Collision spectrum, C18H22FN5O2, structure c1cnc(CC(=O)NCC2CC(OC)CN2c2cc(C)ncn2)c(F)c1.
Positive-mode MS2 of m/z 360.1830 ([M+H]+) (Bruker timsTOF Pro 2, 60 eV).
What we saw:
mz,intensity,formula
83.030,15,
93.046,17,
110.041,100,C6H5FN+
122.072,9,
134.072,89,C7H8N3+
138.035,16,C7H5FNO+
174.103,37,C10H12N3+
206.129,12,
Collision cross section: 185.1
